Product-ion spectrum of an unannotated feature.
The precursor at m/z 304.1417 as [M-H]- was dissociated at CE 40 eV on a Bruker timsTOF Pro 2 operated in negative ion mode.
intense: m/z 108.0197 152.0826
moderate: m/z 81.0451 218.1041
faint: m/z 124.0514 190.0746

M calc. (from [M-H]-): 304.1417 + 1.0073 = 305.1490 Da
Entry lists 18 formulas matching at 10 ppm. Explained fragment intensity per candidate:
C14H19N5O3 +0.6 ppm, 100%
C12H24N3O4P -4.8 ppm, 100%
C14H19F4N3 -8.3 ppm, 100%
Spectrum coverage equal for C14H19N5O3 and C14H19F4N3. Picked C14H19N5O3, +0.6 ppm, RDBE 8.
Top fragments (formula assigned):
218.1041 C10H12N5O-, loss of C4H6O2
190.0746 C8H8N5O-, loss of C6H10O2
152.0826 C7H10N3O-, loss of C7H8N2O2
124.0514 C5H6N3O-, loss of C9H12N2O2
108.0197 C4H2N3O-, loss of C10H16N2O2
81.0451 C4H5N2-, loss of C10H13N3O3
Cleaved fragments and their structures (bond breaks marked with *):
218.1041 *n1ccc(NC(=O)c2cc(C)nn2CC)n1
190.0746 *n1ccc(NC(=O)c2cc(C)nn2*)n1
152.0826 *NC(=O)c1cc(C)nn1CC
124.0514 *NC(=O)c1cc(C)nn1*
With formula C14H19N5O3, the structure that explains the spectrum is CCn1nc(C)cc1C(=O)Nc1ccn(C(C)(C)C(=O)O)n1.
